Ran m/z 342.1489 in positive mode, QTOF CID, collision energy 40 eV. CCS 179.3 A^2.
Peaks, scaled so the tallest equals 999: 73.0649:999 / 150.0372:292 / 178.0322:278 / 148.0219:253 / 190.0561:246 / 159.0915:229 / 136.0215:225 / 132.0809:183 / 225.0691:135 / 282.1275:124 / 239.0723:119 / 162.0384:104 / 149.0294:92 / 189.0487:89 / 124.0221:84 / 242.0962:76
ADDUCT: [M+H]+
NEUTRAL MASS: 341.1409
PRECURSOR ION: C15H24N3O4S+
FRAGMENTS: 190.0561 C10H10N2S+, 178.0322 C9H8NOS+, 159.0915 C10H11N2+, 150.0372 C8H8NS+, 148.0219 C8H6NS+, 136.0215 C7H6NS+, 132.0809 C9H10N+, 73.0649 C4H9O+
FORMULA: C15H23N3O4S
RDBE: 6
GROUPS: amide; methoxy; aniline nitrogen; sulfonamide; benzene ring; piperazine
SMILES: CCC(OC)C(=O)N1CCN(c2ccccc2S(N)(=O)=O)CC1
NAME: 2-[4-(2-methoxybutanoyl)piperazin-1-yl]benzene-1-sulfonamide
